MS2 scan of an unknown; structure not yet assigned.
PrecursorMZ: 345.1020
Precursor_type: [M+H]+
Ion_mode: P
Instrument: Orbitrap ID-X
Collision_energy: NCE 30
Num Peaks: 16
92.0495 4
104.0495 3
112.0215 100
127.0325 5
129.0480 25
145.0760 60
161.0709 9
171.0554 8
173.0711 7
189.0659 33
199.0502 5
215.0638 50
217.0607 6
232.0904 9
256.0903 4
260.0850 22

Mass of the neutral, [M+H]+ basis: 345.1020 - 1.0073 = 344.0947 Da
Formula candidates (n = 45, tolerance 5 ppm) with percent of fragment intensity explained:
C8H18ClFN8O2S +0.4 ppm, 98%
C16H16N4O3S +1.2 ppm, 100%
C13H17FN4O4S -2.1 ppm, 97%
C14H21N2O4PS -3.6 ppm, 89%
C10H17N8O2PS +4.2 ppm, 98%
Formula C16H16N4O3S matches the most product ion signal (+1.2 ppm, 11 rings plus double bonds).
Reading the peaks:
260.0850 C13H14N3OS+, loss of C3H3NO2
232.0904 C12H14N3S+, loss of C4H3NO3
189.0659 C10H9N2O2+, loss of C6H8N2OS
173.0711 C10H9N2O+, loss of C6H8N2O2S
171.0554 C10H7N2O+, loss of C6H10N2O2S
161.0709 C9H9N2O+, loss of C7H8N2O2S
145.0760 C9H9N2+, loss of C7H8N2O3S
129.0480 C5H9N2S+, loss of C11H8N2O3
112.0215 C5H6NS+, loss of C11H11N3O3
Here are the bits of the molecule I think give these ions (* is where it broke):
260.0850 *C(C(=O)NCc1nc(C)cs1)N(*)c1ccccc1
189.0659 *C1CC(C(=O)O)=NN1c1ccccc1
145.0760 *C1=NN(c2ccccc2)C(*)C1
129.0480 *NCc1nc(C)cs1
This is 5-{[(4-methyl-1,3-thiazol-2-yl)methyl]carbamoyl}-1-phenyl-4,5-dihydro-1H-pyrazole-3-carboxylic acid (C16H16N4O3S): Cc1csc(CNC(=O)C2CC(C(=O)O)=NN2c2ccccc2)n1
